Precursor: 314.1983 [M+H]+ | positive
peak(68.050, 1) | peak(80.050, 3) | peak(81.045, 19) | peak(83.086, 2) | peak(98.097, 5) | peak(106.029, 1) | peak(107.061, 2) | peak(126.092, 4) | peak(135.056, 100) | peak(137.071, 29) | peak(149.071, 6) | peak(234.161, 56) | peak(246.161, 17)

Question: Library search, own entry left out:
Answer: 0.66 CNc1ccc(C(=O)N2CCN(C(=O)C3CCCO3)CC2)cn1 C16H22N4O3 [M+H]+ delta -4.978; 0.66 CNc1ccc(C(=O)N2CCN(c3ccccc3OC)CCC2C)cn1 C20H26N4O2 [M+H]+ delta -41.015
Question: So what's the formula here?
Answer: C17H23N5O
Question: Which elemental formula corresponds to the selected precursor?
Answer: C17H24N5O+
Question: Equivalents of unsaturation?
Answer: 9
Question: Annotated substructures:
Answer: amide; pyridine; piperidine; imidazole
Question: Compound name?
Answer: N-[(1H-imidazol-2-yl)methyl]-N-methyl-5-(4-methylpiperidine-1-carbonyl)pyridin-2-amine
Question: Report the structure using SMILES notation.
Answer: CC1CCN(C(=O)c2ccc(N(C)Cc3ncc[nH]3)nc2)CC1
Question: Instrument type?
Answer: Bruker timsTOF Pro 2
Question: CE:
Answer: 40 eV
Question: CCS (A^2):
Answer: 184.2
